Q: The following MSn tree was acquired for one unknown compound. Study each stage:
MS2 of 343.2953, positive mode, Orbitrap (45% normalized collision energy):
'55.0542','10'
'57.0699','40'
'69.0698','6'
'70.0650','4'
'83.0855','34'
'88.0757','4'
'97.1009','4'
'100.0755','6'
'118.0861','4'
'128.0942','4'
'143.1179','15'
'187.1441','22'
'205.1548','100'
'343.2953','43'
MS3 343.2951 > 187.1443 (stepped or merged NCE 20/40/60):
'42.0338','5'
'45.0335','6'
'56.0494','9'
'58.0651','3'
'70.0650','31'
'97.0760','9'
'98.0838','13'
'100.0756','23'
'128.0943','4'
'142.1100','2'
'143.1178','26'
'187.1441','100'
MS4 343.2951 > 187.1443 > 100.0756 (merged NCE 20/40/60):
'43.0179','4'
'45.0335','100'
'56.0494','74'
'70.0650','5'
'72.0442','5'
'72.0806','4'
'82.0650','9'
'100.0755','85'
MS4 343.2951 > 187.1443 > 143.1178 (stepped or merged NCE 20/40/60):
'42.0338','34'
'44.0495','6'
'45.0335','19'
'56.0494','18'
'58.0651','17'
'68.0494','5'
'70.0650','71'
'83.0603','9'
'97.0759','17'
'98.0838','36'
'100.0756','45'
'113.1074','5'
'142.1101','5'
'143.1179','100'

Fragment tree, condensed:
C19H39N2O3+ -(C10H20O)-> C9H19N2O2+ -(C4H9NO)-> C5H10NO+
C19H39N2O3+ -(C10H20O)-> C9H19N2O2+ -(C2H4O)-> C7H15N2O+
Precursor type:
[M+H]+
Provide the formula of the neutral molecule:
C19H38N2O3
Suggested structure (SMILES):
CC(C)(C)C1CCC(OCC(O)CN2CCN(CCO)CC2)CC1
